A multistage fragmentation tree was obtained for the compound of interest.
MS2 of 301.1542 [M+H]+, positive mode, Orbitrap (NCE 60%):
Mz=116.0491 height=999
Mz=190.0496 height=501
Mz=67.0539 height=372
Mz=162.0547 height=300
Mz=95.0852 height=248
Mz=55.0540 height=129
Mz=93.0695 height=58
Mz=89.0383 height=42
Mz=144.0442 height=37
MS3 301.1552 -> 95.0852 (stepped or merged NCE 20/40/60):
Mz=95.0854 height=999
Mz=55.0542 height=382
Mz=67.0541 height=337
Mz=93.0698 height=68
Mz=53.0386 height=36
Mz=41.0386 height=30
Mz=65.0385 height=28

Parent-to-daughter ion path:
C17H21N2O3+ -(C10H10N2O3)-> C7H11+
{"formula": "C17H20N2O3", "smiles": "O=C(NC1CCC(CO)CC1)c1coc(-c2ccccc2)n1", "name": "2-phenyl-N-[(1r,4r)-4-(hydroxymethyl)cyclohexyl]-1,3-oxazole-4-carboxamide"}
